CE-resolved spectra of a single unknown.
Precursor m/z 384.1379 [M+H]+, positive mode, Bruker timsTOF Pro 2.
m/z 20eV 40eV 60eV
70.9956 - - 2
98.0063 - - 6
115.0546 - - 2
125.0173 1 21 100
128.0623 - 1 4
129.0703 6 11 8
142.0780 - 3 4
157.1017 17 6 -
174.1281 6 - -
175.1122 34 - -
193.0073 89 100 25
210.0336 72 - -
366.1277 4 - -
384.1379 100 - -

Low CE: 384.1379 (C20H22N3O3S+) most intense. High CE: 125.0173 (C5H5N2S+) most intense.
Fragments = 193.0073 C8H5N2O2S+; 175.1122 C12H15O+; 157.1017 C12H13+; 129.0703 C10H9+; 125.0173 C5H5N2S+
Formula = C20H21N3O3S
Smiles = n1cc(C(=O)NCC2(CC)OCCc3ccccc32)c(=O)n2c(C)csc12
